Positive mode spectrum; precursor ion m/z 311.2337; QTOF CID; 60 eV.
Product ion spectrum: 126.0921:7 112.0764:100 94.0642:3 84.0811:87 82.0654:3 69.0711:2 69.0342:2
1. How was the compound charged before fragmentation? [M+H]+
2. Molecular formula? C17H30N2O3
3. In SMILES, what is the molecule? CC(=O)N1CCCC(C(=O)N2CCC(OCC(C)C)CC2)C1
